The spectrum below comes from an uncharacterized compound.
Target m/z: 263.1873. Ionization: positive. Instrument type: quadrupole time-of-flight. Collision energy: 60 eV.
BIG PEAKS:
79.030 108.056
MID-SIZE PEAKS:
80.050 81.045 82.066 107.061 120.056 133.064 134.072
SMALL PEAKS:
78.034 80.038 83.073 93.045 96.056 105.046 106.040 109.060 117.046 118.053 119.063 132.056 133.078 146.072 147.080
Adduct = [M+H]+
Formula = C14H22N4O
Groups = tertiary amine; aniline nitrogen; piperidine; morpholine
Smiles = CC1CN(C2CCN(c3cnccn3)CC2)CCO1
